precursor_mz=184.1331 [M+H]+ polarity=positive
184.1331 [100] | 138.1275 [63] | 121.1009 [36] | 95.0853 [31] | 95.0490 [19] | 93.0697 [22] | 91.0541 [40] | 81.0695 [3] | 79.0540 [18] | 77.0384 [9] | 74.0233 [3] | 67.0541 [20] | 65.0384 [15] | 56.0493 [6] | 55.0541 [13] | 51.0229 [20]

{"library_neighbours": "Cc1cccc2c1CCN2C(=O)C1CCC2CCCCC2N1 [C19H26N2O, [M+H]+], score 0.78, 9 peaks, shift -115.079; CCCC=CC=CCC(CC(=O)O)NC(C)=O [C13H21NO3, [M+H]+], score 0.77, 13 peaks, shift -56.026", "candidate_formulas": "C10H17NO2 (-0.6 ppm)", "formula": "C10H17NO2", "fragments": "138.1275 C9H16N+; 121.1009 C9H13+; 91.0541 C7H7+", "smiles": "O=C(O)C1CCC2CCCCC2N1", "instrument": "Orbitrap ID-X, MSn scans merged into one pseudo-MS2", "collision_energy": "NCE 20/40/45/60 merged"}
